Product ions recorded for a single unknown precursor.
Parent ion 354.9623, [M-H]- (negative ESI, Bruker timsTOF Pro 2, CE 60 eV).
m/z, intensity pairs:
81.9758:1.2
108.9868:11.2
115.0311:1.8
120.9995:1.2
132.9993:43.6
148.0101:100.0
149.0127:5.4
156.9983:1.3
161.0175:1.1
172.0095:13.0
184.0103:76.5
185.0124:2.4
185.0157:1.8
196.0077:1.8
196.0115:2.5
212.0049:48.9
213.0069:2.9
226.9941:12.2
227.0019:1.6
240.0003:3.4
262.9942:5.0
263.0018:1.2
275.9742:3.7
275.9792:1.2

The [M-H]- assignment implies a neutral mass of 354.9623 + 1.0073 = 355.9696 Da.
formula_candidates=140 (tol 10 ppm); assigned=C13H9ClN2O4S2; error=+1.0 ppm; rdbe=10
Explained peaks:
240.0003 C12H4N2O2S-, loss of CH4ClO2S
212.0049 C11H4N2OS-, loss of C2H4ClO3S
148.0101 C7H4N2S-, loss of C6H4ClO4S
132.9993 C7H3NS-, loss of C6H5ClNO4S
We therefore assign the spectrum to s1c(NC(=O)c2ccc(Cl)o2)nc2ccc(S(C)(=O)=O)cc12, a compound of formula C13H9ClN2O4S2.
